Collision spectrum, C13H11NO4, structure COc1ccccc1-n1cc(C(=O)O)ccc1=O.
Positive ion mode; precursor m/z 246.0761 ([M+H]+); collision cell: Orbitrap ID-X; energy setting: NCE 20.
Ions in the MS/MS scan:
strong (>30%): 246.076 [C13H12NO4+]
medium (5-30%): 228.066 [C13H10NO3+]
weak (<5%): 213.042 [C12H7NO3+]
